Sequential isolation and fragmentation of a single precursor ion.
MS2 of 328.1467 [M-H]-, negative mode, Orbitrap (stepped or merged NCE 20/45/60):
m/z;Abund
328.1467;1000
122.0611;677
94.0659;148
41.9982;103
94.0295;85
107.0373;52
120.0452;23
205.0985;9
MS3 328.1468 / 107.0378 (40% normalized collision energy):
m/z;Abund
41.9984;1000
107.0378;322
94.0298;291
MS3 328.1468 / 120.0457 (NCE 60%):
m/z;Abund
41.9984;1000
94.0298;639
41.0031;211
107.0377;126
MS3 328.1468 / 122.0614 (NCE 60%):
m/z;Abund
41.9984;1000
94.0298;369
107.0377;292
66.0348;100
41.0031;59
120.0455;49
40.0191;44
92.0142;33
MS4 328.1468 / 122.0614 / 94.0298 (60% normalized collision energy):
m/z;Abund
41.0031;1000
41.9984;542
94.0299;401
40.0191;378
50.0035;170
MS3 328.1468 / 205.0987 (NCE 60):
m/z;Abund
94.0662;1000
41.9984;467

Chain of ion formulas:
C18H19FN3O2-, minus C12H14FN2O gives C6H5NO-
C18H19FN3O2-, minus C11H13FN2O gives C7H6NO-
C18H19FN3O2-, minus C11H11FN2O gives C7H8NO-, minus C2H4 gives C5H4NO-
C18H19FN3O2-, minus C7H6FN gives C11H13N2O2-
Based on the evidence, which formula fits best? C18H20FN3O2. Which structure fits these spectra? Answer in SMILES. CCc1cc(C(=O)NC2CCN(c3ccccc3F)C2)cc(=O)[nH]1.
